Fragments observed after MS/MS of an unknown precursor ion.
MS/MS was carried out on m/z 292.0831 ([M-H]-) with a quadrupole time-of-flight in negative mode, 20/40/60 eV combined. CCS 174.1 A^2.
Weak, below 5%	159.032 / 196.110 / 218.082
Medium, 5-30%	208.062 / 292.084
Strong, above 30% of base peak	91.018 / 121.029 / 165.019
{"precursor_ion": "C14H14NO6-", "formula": "C14H15NO6", "rdbe": "8", "smiles": "O=C(O)CC1CN(C(=O)c2ccc3c(c2)OCO3)CCO1"}
